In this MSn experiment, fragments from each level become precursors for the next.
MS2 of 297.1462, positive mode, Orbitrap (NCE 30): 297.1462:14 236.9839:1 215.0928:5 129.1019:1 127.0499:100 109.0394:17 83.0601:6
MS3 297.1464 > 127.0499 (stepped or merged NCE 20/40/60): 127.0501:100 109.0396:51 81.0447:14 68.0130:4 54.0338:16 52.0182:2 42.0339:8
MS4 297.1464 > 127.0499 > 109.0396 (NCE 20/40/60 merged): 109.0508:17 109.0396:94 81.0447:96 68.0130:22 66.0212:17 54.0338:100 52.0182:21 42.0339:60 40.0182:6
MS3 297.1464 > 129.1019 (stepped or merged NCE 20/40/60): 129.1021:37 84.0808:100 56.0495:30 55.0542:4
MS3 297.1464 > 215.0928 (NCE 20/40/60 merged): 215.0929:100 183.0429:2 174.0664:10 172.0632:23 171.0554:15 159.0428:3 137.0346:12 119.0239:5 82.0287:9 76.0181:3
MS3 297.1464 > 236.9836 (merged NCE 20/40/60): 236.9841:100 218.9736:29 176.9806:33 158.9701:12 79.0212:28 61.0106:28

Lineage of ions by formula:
C15H17N6O+ -(C4H6N2)-> C11H11N4O+
ADDUCT: [M+H]+
FORMULA: C15H16N6O
SMILES: Cc1cc(C)n(-c2ccc(NC(=O)c3cn(C)cn3)cn2)n1
